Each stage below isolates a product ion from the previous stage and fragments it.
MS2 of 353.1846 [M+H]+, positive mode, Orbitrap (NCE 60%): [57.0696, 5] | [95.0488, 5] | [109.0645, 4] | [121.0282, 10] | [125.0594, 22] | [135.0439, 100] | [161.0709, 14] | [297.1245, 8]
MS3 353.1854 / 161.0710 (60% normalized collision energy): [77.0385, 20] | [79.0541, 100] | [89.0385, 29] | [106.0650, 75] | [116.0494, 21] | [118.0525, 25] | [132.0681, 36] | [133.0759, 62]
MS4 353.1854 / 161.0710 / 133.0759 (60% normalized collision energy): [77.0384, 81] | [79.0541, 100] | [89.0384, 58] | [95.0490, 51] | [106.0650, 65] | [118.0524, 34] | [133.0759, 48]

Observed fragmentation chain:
C21H25N2O3+, minus C12H16O2 gives C9H9N2O+, minus CO gives C8H9N2+
{"formula": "C21H24N2O3", "smiles": "COc1cccc(C(=O)Nc2ccc3c(c2)CCC(=O)N3CC(C)C)c1"}
